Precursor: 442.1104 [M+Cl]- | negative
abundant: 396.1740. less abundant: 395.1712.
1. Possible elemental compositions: C18H25ClF3N3S (0.0 ppm), C15H28F3NO4S2 (-0.5 ppm), C18H19F2N5O4 (+1.2 ppm), C15H24Cl2FN7O (+1.6 ppm), C14H27F2NO8S (-3.8 ppm); 75 CHNOPSFCl formulas within 5 ppm
2. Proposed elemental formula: C18H19F2N5O4
3. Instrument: Orbitrap ID-X
4. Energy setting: NCE 15%
